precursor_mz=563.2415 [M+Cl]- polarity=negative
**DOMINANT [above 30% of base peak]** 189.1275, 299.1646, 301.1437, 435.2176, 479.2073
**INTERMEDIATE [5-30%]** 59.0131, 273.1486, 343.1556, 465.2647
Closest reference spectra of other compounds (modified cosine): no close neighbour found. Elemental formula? C30H40O8. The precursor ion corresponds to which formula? C30H40ClO8-. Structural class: Lipids and lipid-like molecules / Steroids and steroid derivatives. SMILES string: CC(CC(=O)CC(C)C1CC(=O)C2(C)C3=C(C(=O)C(O)C12C)C1(C)CCC(=O)C(C)(C)C1CC3=O)C(=O)O. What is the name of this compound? Deacetyl ganoderic acid F. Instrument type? Orbitrap ID-X. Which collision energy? NCE 60.
